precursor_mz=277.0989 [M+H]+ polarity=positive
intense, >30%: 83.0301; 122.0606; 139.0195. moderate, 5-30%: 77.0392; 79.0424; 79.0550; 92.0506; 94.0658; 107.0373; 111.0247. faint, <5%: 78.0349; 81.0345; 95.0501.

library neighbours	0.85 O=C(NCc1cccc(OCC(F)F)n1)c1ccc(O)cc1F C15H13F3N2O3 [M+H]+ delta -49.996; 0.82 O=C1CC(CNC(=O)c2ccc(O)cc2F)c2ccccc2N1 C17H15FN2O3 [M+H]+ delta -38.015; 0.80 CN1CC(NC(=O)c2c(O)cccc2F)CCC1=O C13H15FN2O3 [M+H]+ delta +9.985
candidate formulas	C15H17O3P (+0.3 ppm), C14H13FN2O3 (+2.2 ppm), C11H18Cl2N4 (+2.8 ppm), C11H20ClF3S (-3.7 ppm), C8H14FN6O2P (+5.9 ppm); 37 CHNOPSFCl formulas within 10 ppm
formula	C14H13FN2O3
fragments	139.0195 C7H4FO2+; 122.0606 C7H8NO+; 111.0247 C6H4FO+; 83.0301 C5H4F+
rdbe	9
smiles	COc1cccc(CNC(=O)c2c(O)cccc2F)n1
instrument	Bruker timsTOF Pro 2
collision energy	60 eV
ccs	159.0
